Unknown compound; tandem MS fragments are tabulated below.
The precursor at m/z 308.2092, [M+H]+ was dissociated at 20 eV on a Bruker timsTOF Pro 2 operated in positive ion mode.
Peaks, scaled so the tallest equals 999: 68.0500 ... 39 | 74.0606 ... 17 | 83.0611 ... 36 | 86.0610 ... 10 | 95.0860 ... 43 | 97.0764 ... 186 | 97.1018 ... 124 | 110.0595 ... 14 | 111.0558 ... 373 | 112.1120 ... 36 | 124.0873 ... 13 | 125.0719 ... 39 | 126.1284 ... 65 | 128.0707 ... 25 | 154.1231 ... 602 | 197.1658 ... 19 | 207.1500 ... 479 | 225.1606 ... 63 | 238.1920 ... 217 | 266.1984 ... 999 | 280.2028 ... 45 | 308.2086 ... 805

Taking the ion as [M+H]+, the neutral mass is 308.2092 - 1.0073 = 307.2019 Da.
A 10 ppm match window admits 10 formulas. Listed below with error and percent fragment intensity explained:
C12H26FN5O3 -0.1 ppm, 73%
C13H30N3O3P -1.8 ppm, 65%
C15H25N5O2 +3.6 ppm, 100%
C10H26ClN9 +6.4 ppm, 79%
Note: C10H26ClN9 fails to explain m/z 86.0610, but C15H25N5O2 accounts for it as C4H8NO+.
Final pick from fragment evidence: C15H25N5O2, at +3.6 ppm, RDBE 6.
Which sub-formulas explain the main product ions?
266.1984 C13H24N5O+, loss of ketene (C2H2O)
154.1231 C9H16NO+, loss of C6H10N4O
126.1284 C8H16N+, loss of C7H10N4O2
112.1120 C7H14N+, loss of C8H12N4O2
97.1018 C7H13+, loss of C8H13N5O2
95.0860 C7H11+, loss of C8H15N5O2
68.0500 C4H6N+, loss of C11H20N4O2
Fragment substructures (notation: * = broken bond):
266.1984 *N(C)Cc1cn(CC(=O)NC2CCC(C)CC2)nn1
154.1231 *CC(=O)NC1CCC(C)CC1
112.1120 *NC1CCC(C)CC1
97.1018 *C1CCC(C)CC1
Identification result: N-methyl-N-[(1-{[(4-methylcyclohexyl)carbamoyl]methyl}-1H-1,2,3-triazol-4-yl)methyl]acetamide (C15H25N5O2) with SMILES CC(=O)N(C)Cc1cn(CC(=O)NC2CCC(C)CC2)nn1.
